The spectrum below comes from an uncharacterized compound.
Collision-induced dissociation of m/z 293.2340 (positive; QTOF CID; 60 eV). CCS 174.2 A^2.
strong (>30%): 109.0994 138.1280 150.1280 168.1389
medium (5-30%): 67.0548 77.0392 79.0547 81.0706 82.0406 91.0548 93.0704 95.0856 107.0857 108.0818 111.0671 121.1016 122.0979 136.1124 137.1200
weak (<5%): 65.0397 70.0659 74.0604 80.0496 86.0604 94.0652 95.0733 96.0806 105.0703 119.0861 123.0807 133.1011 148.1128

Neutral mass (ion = [M+H]+): 293.2340 - 1.0073 = 292.2267 Da.
Against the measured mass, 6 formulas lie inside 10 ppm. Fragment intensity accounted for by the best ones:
C16H28N4O +1.4 ppm, 83%
C13H29FN4O2 -2.5 ppm, 9%
C14H33N2O2P -4.2 ppm, 7%
C9H25FN10 +6.7 ppm, 42%
The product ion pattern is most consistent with C16H28N4O (mass error +1.4 ppm, RDBE 5).
Formulas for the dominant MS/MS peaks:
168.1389 C10H18NO+, loss of C6H11N3
150.1280 C10H16N+, loss of C6H13N3O
138.1280 C9H16N+, loss of C7H13N3O
82.0406 C3H4N3+, loss of C13H25NO
79.0547 C6H7+, loss of C10H22N4O
Hence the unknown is C1CCC2(O)CCN(Cc3ncnn3C(C)(C)C)CC2C1, corresponding to C16H28N4O.
